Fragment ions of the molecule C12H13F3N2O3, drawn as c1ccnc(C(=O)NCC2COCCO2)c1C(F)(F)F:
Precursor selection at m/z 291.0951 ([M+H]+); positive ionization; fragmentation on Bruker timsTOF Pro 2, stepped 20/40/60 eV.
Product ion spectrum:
mz,intensity
291.0958,605
273.0854,36
229.0590,138
203.0436,139
191.0433,133
174.0169,244
146.0222,999
126.0159,142
101.0605,158
99.0448,41
